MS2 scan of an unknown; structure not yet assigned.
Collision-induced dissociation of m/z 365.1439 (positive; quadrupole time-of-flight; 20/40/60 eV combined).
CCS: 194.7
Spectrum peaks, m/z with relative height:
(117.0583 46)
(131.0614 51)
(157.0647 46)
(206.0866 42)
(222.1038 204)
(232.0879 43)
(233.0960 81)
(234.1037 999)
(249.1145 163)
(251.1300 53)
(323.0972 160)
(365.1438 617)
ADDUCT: [M+H]+
NEUTRAL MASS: 364.1358
FORMULA: C20H20N4OS
RDBE: 13
SMILES: c1c(CNC(=O)CSCC=C)c(-c2ccncc2)nn1-c1ccccc1
